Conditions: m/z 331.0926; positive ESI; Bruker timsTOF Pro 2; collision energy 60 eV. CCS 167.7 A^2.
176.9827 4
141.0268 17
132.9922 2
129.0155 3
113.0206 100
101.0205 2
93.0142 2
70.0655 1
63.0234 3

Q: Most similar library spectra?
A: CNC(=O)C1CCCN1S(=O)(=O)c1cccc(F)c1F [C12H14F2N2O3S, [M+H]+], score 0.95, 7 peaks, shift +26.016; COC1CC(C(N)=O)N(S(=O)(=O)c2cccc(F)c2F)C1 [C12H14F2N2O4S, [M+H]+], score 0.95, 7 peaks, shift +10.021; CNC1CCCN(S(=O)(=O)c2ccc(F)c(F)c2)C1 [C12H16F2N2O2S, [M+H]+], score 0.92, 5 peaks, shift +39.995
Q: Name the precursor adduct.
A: [M+H]+
Q: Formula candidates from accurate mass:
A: C14H16F2N2O3S (+1.1 ppm), C7H16F5N4O3P (-8.2 ppm), C13H18N2O6S (-9.8 ppm); 85 CHNOPSFCl formulas within 10 ppm
Q: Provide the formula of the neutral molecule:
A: C14H16F2N2O3S
Q: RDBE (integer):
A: 7
Q: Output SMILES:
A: O=C(NC1CC1)C1CCCN1S(=O)(=O)c1cccc(F)c1F
